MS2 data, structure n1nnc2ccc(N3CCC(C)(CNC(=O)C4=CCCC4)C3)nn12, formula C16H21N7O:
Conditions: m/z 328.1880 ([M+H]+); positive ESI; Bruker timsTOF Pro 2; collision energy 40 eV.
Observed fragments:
| Ion m/z | relative abundance | label |
| --- | --- | --- |
| 84.0811 | 3 | C5H10N+ |
| 93.0451 | 3 |  |
| 94.0657 | 2 | C6H8N+ |
| 95.0496 | 100 | C6H7O+ |
| 96.0812 | 3 | C6H10N+ |
| 119.0613 | 2 | C7H7N2+ |
| 122.0978 | 2 | C8H12N+ |
| 132.0691 | 4 |  |
| 132.0814 | 2 | C9H10N+ |
| 133.0767 | 8 |  |
| 134.0973 | 11 | C9H12N+ |
| 146.0842 | 6 | C9H10N2+ |
| 147.0925 | 19 | C9H11N2+ |
| 148.1133 | 2 | C10H14N+ |
| 149.1077 | 4 | C9H13N2+ |
| 150.0923 | 2 | C9H12NO+ |
| 161.1084 | 6 | C10H13N2+ |
| 164.1075 | 4 | C10H14NO+ |
| 165.1159 | 2 |  |
| 328.1879 | 2 | C16H22N7O+ |
CCS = 180.8
